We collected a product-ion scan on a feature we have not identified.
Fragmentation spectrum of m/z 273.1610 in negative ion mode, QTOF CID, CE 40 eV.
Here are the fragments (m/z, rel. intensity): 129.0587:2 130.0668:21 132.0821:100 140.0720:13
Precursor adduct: [M-H]-
Neutral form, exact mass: 274.1681
Annotated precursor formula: C16H21N2O2-
Product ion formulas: 140.0720 C7H10NO2-; 132.0821 C9H10N-; 130.0668 C9H8N-
The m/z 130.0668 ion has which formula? C9H8N-
Product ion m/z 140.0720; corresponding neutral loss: C9H11N
Composition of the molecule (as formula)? C16H22N2O2
Rings/DBs: 7
Predicted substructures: amide; benzene ring
SMILES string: CC(C)(C)C(=O)NCC(=O)Nc1ccc2c(c1)CCC2
Any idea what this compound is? N-{[(2,3-dihydro-1H-inden-5-yl)carbamoyl]methyl}-2,2-dimethylpropanamide
